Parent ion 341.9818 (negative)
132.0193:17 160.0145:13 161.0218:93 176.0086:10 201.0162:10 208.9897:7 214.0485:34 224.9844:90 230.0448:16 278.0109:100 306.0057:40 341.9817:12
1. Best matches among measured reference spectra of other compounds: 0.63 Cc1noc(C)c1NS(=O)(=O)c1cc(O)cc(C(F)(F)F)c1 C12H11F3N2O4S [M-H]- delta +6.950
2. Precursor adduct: [M-H]-
3. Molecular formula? C11H9ClF3NO4S
4. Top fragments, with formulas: 306.0057 C11H7F3NO4S-, 278.0109 C10H7F3NO3S-, 208.9897 C7H4F3O2S-
5. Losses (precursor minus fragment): ClH (hydrogen chloride) to 306.0057
6. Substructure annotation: carboxylic acid; sulfonamide; benzene ring; trifluoromethyl; aryl chloride
7. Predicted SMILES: C1CN(S(=O)(=O)c2cc(C(F)(F)F)ccc2Cl)C1C(=O)O
8. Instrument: Bruker timsTOF Pro 2
9. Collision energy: 20/40/60 eV combined
10. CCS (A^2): 161.4
